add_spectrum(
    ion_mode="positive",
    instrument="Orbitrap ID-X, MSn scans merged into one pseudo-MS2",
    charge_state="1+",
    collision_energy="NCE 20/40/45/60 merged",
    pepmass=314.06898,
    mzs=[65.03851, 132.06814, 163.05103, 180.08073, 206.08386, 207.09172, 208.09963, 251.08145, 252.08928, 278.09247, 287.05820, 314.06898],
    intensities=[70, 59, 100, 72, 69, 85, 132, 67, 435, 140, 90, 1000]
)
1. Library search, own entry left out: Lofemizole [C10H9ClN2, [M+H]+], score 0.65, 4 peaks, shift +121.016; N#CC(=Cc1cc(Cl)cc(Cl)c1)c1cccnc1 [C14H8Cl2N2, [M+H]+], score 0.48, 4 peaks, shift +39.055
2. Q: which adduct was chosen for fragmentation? [M+H]+
3. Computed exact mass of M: 313.0618
4. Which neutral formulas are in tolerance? C16H12ClN3O2 (-0.3 ppm), C7H14F3NO9 (-1.2 ppm), C8H15F4NO5S (+3.2 ppm), C12H13FN3O4P (-3.4 ppm), C9H9ClFN9O (+4.6 ppm); 28 CHNOPSFCl formulas within 5 ppm
5. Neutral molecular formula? C16H12ClN3O2
6. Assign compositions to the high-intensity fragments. 278.09247 C16H12N3O2+
7. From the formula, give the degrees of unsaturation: 12
8. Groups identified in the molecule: carboxylic acid; benzene ring; pyrazole; aryl chloride
9. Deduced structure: Nc1c(-c2ccc(Cl)cc2)cnn1-c1ccc(C(=O)O)cc1
10. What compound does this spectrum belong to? 4-[5-amino-4-(4-chlorophenyl)-1H-pyrazol-1-yl]benzoic acid
